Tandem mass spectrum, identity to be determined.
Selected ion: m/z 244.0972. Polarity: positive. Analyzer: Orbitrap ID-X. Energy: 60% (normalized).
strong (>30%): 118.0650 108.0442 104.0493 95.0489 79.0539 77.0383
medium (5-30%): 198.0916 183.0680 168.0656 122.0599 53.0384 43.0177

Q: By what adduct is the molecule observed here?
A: [M+H]+
Q: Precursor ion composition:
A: C14H14NO3+
Q: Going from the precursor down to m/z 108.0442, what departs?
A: C8H8O2
Q: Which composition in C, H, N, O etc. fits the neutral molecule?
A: C14H13NO3
Q: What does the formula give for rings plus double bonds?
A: 9
Q: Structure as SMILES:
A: O=C(O)c1c(C)cc(=O)n(-c2ccccc2)c1C
